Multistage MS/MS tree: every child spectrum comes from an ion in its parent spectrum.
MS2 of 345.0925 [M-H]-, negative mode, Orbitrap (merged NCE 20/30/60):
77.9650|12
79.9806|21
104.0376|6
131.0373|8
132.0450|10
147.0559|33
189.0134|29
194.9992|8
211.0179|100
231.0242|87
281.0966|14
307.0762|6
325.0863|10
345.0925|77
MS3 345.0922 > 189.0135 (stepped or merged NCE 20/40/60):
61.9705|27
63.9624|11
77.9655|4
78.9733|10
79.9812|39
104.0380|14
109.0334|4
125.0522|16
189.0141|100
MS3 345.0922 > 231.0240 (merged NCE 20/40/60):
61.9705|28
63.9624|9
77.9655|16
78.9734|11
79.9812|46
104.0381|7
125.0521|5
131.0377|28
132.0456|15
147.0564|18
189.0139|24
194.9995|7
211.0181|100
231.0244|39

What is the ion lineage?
C14H18FN2O5S- -(C8H12O3)-> C6H6FN2O2S-
C14H18FN2O5S- -(C6H10O2)-> C8H8FN2O3S-
Formula: C14H19FN2O5S
Smiles: CC(=O)Nc1cc(S(=O)(=O)NC(C)(C)CCC(=O)O)ccc1F
